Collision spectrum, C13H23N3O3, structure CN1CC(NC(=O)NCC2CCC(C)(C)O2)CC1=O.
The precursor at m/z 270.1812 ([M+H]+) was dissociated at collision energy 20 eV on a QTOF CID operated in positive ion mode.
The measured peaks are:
95.0862	165	C7H11+
98.0611	378	C5H8NO+
112.1129	85	C7H14N+
115.0875	256	C5H11N2O+
130.1235	999	C7H16NO+
154.1227	20	C9H16NO+
155.1189	88	C8H15N2O+
156.1027	24	C8H14NO2+
158.0931	25	C6H12N3O2+
173.1288	123	C8H17N2O2+
252.1716	47	C13H22N3O2+
270.1819	208	C13H24N3O3+
Ion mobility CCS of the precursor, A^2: 167.2
